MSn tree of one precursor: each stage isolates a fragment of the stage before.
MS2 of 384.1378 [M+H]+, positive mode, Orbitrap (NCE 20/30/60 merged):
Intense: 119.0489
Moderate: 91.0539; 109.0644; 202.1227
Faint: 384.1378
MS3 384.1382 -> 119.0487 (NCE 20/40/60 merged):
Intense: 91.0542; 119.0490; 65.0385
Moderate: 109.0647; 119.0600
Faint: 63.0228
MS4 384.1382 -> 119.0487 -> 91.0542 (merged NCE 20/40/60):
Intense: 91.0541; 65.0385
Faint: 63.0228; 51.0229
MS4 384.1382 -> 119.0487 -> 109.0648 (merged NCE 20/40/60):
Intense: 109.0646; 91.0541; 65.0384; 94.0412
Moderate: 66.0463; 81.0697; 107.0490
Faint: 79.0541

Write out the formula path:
C20H22N3O3S+ -(C12H15N3O2S)-> C8H7O+ -(CO)-> C7H7+
Suggest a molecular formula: C20H21N3O3S
SMILES: O=C(c1ccc(C)cc1)N1CCC(N=C2NS(=O)(=O)c3ccccc32)CC1
